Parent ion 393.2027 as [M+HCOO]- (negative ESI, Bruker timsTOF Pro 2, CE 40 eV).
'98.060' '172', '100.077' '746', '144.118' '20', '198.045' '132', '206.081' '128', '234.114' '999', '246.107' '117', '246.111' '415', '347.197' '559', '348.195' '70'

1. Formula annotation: C19H28N2O4
2. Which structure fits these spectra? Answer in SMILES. CC(C)(C)C(=O)NCCC(=O)NC(C)(C)c1ccc2c(c1)OCCO2
